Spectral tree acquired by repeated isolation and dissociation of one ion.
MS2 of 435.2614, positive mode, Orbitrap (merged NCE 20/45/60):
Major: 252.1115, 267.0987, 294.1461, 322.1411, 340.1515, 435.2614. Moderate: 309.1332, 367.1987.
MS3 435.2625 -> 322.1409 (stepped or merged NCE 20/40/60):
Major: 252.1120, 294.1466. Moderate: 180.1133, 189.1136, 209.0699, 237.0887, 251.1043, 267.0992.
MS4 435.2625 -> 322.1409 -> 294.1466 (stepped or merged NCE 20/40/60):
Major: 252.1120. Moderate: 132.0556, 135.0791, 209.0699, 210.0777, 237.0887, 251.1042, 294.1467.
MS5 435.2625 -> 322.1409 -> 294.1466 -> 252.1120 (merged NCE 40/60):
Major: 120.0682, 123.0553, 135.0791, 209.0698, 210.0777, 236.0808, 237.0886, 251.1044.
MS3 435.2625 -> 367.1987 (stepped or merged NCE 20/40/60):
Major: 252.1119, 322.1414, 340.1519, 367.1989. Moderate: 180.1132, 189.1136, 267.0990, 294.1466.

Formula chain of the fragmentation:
C23H31N8O+ -(C7H15N)-> C16H16N7O+ -(CO)-> C15H16N7+ -(C2H4N)-> C13H12N6+
C23H31N8O+ -(C5H8)-> C18H23N8O+
Adduct: [M+H]+
Formula: C23H30N8O
Smiles: N1CCN(c2ccc(Nc3ncc4cc(C(=O)N(C)C)n(C5CCCC5)c4n3)nc2)CC1
Name: Ribociclib
